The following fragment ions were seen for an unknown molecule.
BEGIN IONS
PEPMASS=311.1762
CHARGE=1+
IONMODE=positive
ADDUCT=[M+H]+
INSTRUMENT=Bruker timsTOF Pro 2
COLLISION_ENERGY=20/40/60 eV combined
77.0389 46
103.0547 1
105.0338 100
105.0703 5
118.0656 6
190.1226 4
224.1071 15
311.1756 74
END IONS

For [M+H]+ the neutral molecule weighs 311.1762 - 1.0073 = 310.1689.
For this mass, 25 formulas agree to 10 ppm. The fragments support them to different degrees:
C19H22N2O2 +2.6 ppm, 100%
C14H23ClN6 +5.3 ppm, 91%
C12H19FN8O +7.5 ppm, 100%
Coverage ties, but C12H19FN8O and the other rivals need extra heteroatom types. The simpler C19H22N2O2 is right (+2.6 ppm; RDBE 10).
How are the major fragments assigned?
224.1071 C15H14NO+, loss of morpholine (C4H9NO)
118.0656 C8H8N+, loss of C11H15NO2
105.0703 C8H9+, loss of C11H14N2O2
105.0338 C7H5O+, loss of C12H18N2O; benzoyl
77.0389 C6H5+, loss of C13H18N2O2; phenyl
Parts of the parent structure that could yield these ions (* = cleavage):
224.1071 *Cc1ccccc1CNC(=O)c1ccccc1
118.0656 *Cc1ccccc1CN*
105.0703 *Cc1ccccc1C*
105.0338 *C(=O)c1ccccc1
Final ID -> O=C(NCc1ccccc1CN1CCOCC1)c1ccccc1 | C19H22N2O2
